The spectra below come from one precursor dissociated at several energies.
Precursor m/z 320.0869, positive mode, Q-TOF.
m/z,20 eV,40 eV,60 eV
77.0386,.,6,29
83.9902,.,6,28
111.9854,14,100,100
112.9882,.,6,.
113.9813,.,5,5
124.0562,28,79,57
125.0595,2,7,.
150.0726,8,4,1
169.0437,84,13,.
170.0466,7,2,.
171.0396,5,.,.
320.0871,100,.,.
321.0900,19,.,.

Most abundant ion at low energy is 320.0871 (C15H15FN3O2S+); at high energy it is 111.9854 (C4H2NOS+).
Question: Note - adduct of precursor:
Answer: [M+H]+
Question: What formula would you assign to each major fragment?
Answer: 124.0562 C7H7FN+; 111.9854 C4H2NOS+; 83.9902 C3H2NS+; 77.0386 C6H5+
Question: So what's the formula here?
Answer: C15H14FN3O2S
Question: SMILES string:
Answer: CN(C(=O)c1cscn1)C1CCN(c2ccccc2F)C1=O
Question: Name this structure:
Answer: N-[1-(2-fluorophenyl)-2-oxopyrrolidin-3-yl]-N-methyl-1,3-thiazole-4-carboxamide
